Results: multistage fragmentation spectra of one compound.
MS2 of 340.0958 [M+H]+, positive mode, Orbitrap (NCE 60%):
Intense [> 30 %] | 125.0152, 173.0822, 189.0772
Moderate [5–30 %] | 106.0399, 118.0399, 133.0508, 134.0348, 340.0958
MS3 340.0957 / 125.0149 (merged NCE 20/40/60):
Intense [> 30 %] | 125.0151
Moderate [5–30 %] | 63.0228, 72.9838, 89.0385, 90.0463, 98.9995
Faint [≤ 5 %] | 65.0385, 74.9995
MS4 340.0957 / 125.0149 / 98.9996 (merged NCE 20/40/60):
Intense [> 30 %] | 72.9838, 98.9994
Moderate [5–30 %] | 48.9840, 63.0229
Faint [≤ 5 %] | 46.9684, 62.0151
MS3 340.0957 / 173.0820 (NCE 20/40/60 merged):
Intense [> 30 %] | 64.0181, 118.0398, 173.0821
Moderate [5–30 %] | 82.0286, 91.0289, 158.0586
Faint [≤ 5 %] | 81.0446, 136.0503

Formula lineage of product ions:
C17H15ClN5O+, minus C10H9N5O gives C7H6Cl+, minus C2H2 gives C5H4Cl+
Question: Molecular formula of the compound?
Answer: C17H14ClN5O
Question: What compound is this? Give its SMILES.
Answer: CCc1nnc2ccc(-c3noc(Cc4cccc(Cl)c4)n3)cn12
Question: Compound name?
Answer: 5-[(3-CHLOROPHENYL)METHYL]-3-{3-ETHYL-[1,2,4]TRIAZOLO[4,3-A]PYRIDIN-6-YL}-1,2,4-OXADIAZOLE
